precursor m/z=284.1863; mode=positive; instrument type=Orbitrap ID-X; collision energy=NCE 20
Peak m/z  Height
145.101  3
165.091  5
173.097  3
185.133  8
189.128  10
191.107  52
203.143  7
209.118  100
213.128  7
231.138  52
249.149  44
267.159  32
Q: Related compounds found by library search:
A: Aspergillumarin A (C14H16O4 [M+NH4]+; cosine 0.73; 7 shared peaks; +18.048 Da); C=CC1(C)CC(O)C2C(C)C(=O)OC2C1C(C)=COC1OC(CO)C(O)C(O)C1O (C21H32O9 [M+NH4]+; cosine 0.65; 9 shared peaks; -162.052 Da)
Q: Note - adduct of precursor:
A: [M+NH4]+
Q: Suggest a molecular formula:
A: C15H22O4
Q: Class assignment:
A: Organic oxygen compounds > Organooxygen compounds > Alcohols and polyols
Q: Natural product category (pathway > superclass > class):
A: Terpenoids / Sesquiterpenoids
Q: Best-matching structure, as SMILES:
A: C=C(C(=O)O)C1CCC2(C)CCC(O)C2(C(C)=O)C1
Q: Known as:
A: Cyperanic acid
Q: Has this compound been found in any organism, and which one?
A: Dittrichia viscosa
